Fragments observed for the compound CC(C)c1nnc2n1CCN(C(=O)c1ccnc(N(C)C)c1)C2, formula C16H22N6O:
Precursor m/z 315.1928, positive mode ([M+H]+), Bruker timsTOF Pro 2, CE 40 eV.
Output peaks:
	315.193,0.112
	175.088,0.082
	149.072,0.472
	121.077,0.993
	94.065,1.000
	80.049,0.083
